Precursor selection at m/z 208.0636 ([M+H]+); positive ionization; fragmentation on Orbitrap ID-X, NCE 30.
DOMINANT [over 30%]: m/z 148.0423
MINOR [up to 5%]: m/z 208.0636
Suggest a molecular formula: C7H13NO4S
What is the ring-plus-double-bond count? 2
Key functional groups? carboxylic acid, sulfone, tertiary amine
Connectivity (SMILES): O=C(O)CC1CS(=O)(=O)CCN1C
